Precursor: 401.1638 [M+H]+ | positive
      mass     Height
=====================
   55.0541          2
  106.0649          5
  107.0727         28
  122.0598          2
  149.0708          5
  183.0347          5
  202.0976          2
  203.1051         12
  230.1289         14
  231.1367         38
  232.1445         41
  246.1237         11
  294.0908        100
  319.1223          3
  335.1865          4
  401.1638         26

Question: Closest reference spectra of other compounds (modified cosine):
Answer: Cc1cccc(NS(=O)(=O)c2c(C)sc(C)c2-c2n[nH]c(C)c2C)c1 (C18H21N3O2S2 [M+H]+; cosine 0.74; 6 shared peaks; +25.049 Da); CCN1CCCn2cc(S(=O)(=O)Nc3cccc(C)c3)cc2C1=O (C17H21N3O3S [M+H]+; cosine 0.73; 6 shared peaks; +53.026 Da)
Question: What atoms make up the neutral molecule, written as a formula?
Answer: C20H24N4O3S
Question: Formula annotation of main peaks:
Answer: 294.0908 C13H16N3O3S+, 232.1445 C13H18N3O+, 107.0727 C7H9N+
Question: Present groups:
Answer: aniline nitrogen; sulfonamide; benzene ring
Question: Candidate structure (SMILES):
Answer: Cc1ccc(NS(=O)(=O)c2c(-c3nc(C4CCC4)no3)c(C)n(C)c2C)cc1
Question: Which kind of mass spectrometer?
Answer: Orbitrap ID-X
Question: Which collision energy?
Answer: 30% (normalized)
